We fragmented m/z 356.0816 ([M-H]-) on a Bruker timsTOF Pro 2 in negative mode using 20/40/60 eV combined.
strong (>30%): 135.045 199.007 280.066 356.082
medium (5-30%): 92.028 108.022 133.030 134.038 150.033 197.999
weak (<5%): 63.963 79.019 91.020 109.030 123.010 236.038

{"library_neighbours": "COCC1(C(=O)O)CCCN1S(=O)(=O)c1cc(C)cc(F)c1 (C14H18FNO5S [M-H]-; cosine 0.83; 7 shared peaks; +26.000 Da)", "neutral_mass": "357.0882", "candidate_formulas": "C15H19NO7S (+1.8 ppm), C11H13ClFN9O2 (+6.7 ppm), C12H15N5O8 (-8.9 ppm); 103 CHNOPSFCl formulas within 10 ppm", "formula": "C15H19NO7S", "groups": "carboxylic acid; methoxy; sulfonamide; benzene ring; pyrrolidine", "name": "1-(2,3-dihydro-1,4-benzodioxine-5-sulfonyl)-2-(methoxymethyl)pyrrolidine-2-carboxylic acid", "smiles": "c12c(cccc1S(=O)(=O)N1CCCC1(COC)C(=O)O)OCCO2"}
